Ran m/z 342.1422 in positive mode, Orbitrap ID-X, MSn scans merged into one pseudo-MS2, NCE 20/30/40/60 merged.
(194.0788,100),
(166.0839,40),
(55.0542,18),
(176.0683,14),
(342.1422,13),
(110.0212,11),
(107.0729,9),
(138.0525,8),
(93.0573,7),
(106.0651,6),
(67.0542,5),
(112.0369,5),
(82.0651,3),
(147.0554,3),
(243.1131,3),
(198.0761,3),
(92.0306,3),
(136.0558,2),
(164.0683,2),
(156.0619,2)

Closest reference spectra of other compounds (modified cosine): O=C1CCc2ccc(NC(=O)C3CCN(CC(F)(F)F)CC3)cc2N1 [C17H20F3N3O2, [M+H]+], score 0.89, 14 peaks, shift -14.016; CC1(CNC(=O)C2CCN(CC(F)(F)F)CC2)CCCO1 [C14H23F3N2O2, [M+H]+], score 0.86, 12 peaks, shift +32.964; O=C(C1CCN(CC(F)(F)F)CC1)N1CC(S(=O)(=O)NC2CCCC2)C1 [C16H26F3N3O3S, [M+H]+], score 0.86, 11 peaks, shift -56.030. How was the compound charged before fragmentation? [M+H]+. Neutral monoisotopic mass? 341.1351. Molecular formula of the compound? C16H18F3N3O2. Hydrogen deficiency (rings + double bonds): 8. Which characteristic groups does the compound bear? amide; lactam; tertiary amine; benzene ring; piperidine; trifluoromethyl. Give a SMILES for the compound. O=C1CN(C(=O)C2CCN(CC(F)(F)F)CC2)c2ccccc2N1.
